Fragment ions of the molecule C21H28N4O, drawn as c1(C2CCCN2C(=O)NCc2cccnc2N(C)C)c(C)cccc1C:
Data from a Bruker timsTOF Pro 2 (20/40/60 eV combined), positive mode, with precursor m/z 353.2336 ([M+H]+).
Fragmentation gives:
| m/z (Th) | I(rel) |
| :-: | :-: |
| 135.0920 | 100 |
| 123.0921 | 41 |
| 92.0502 | 34 |
| 178.0979 | 31 |
| 176.1437 | 19 |
| 159.1173 | 16 |
| 353.2342 | 16 |
| 133.0658 | 13 |
CCS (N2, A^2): 184.4
